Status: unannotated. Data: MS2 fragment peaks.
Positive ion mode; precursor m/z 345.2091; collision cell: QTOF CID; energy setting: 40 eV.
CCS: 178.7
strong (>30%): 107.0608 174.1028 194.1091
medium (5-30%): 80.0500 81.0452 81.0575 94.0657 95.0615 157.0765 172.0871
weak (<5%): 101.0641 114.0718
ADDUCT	[M+H]+
NEUTRAL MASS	344.2012
FRAGMENTS	194.1091 C10H13FN3+; 174.1028 C10H12N3+; 157.0765 C10H9N2+; 107.0608 C6H7N2+; 80.0500 C5H6N+
FORMULA	C19H25FN4O
GROUPS	alcohol; tertiary amine; benzene ring; pyrrolidine; pyrimidine
SMILES	CN(Cc1ccc(CO)cc1)CC1CC(F)CN1Cc1ncccn1
